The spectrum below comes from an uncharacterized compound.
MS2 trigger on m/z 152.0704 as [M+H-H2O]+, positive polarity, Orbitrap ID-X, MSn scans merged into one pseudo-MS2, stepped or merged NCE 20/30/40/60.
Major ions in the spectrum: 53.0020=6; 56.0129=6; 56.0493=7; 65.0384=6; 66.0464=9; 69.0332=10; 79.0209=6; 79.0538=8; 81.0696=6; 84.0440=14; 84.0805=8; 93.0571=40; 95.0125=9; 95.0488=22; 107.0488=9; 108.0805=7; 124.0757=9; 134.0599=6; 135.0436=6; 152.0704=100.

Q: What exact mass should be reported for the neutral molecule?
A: 169.0739
Q: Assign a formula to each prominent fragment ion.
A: 95.0488 C6H7O+, 95.0125 C5H3O2+, 93.0571 C6H7N+, 84.0440 C4H6NO+, 69.0332 C4H5O+
Q: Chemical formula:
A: C8H11NO3
Q: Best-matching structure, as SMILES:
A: O=C(O)C1(C(=O)NC2CC2)CC1
